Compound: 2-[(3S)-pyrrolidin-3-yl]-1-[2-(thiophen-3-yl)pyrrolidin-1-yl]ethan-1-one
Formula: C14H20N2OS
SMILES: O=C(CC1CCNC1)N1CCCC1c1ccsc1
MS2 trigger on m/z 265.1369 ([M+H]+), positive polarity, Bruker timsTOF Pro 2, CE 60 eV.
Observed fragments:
[68.0510,24]  [69.0347,4]  [77.0396,13]  [82.0662,4]  [84.0814,4]  [91.0556,21]  [93.0711,5]  [94.0661,4]  [97.0117,100]  [103.0552,34]  [104.0624,18]  [109.0116,6]  [112.0764,16]  [122.0196,10]  [135.0271,10]  [137.0427,28]
